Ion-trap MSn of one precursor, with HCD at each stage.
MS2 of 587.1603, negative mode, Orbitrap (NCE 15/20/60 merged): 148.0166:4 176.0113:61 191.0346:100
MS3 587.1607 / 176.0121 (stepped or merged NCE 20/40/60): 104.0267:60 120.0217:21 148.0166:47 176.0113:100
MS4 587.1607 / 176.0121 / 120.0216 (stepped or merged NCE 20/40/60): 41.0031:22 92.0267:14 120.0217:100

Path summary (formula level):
C25H31O16-, minus C16H27O12 gives C9H4O4-, minus C2O2 gives C7H4O2-
1. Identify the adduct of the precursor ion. [M+HCOO]-
2. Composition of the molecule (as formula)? C24H30O14
3. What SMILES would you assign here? COc1cc2ccc(=O)oc2cc1OC1OC(COC2OC(C)C(O)C(O)C2O)C(O)C(OC(C)=O)C1O
